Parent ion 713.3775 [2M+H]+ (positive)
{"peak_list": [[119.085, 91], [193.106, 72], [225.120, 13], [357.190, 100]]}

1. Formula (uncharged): C19H24N4O3
2. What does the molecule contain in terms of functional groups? lactam; methoxy; tertiary amine; benzene ring; pyrazole
3. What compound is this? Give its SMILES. c1(OC)cc2c(cc1OC)CN(C1CCN(c3cnn(C)c3)C1=O)CC2
4. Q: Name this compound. 3-(6,7-dimethoxy-1,2,3,4-tetrahydroisoquinolin-2-yl)-1-(1-methyl-1H-pyrazol-4-yl)pyrrolidin-2-one
5. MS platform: Bruker timsTOF Pro 2
6. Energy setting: 60 eV
7. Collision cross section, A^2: 264.8
